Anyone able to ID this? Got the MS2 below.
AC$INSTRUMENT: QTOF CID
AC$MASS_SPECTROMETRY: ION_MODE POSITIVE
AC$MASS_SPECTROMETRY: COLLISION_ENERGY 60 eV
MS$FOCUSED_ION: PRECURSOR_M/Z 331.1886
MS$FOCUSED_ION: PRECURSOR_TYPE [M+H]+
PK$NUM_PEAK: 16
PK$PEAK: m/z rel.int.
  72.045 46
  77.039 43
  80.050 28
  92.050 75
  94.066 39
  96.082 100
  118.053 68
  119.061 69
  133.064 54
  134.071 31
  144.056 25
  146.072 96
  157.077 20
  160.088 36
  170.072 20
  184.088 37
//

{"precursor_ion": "C16H23N6O2+", "diagnostic_ions": "77.039 = phenyl", "formula": "C16H22N6O2", "rdbe": "9", "groups": "amide, alcohol, aniline nitrogen, benzene ring, piperidine", "smiles": "CN(C)C(=O)CC1(O)CCCN(c2nnnn2-c2ccccc2)C1"}
